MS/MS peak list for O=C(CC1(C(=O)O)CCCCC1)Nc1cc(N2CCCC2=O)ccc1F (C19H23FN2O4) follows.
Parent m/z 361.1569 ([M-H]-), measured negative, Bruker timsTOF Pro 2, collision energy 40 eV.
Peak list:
#1 123.082/3
#2 165.083/7
#3 167.072/14
#4 175.068/4
#5 193.078/100
#6 295.144/3
CCS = 191.5
